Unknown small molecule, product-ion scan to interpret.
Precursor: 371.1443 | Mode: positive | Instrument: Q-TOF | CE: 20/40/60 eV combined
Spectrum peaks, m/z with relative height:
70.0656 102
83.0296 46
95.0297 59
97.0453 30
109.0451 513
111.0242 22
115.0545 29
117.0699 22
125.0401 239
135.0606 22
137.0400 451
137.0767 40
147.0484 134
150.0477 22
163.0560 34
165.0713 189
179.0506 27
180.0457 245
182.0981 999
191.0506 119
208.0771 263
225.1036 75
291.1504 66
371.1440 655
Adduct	[M+H]+
Diagnostic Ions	109.0451 = fluorobenzyl, 70.0656 = pyrrolinium (proline/pyrrolidine immonium)
Formula	C17H23FN2O4S
Groups	urea, benzene ring, pyrrolidine, aryl fluoride
Smiles	CS(=O)(=O)CC1(CNC(=O)N2CCC(Oc3cccc(F)c3)C2)CC1
